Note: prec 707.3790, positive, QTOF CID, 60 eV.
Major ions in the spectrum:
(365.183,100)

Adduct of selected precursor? [2M+Na]+
Best-fit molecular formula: C20H26N2O3
Any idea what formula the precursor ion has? C40H52N4NaO6+
